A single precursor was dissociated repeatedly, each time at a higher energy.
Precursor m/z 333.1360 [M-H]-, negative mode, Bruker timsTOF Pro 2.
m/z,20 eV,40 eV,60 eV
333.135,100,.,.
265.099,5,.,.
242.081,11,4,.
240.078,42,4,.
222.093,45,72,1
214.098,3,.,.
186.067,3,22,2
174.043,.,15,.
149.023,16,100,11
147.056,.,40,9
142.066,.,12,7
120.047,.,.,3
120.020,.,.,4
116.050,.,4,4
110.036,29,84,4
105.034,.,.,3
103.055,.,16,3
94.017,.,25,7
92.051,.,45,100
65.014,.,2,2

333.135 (C19H17N4O2-) is most intense at low collision energy but is overtaken by 92.051 (C6H6N-) at high collision energy.
Question: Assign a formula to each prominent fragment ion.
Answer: 242.081 C12H10N4O2-; 240.078 C13H10N3O2-; 222.093 C15H12NO-; 174.043 C9H6N2O2-; 149.023 C6H3N3O2-; 147.056 C8H7N2O-; 110.036 C4H4N3O-; 103.055 C8H7-
Question: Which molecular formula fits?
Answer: C19H18N4O2
Question: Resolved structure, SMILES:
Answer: c1ccccc1NC(=O)C(Cc1ccccc1)NC(=O)c1cc[nH]n1
